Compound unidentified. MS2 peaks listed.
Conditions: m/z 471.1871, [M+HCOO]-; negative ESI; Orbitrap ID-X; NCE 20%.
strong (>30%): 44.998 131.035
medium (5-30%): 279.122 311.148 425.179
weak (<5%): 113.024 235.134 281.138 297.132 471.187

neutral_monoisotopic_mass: 426.1890
Can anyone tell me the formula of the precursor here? C22H31O11-
Q: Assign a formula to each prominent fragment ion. 425.179 C21H29O9-; 311.148 C16H23O6-; 279.122 C15H19O5-; 131.035 C5H7O4-; 44.998 CHO2-
m/z 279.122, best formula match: C15H19O5-
Observed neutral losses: CH2O2 (formic acid from the adduct) to 425.179
What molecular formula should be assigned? C21H30O9
How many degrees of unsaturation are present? 7
Class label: Prenol lipids / Sesquiterpenoids
Groups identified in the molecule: ester; aldehyde; alcohol; methoxy
Candidate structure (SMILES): C=C(C(=O)OC1CC2(C)C(O)CCC(C=O)C2C(O)C1C(=C)C(=O)OC)C(O)CO
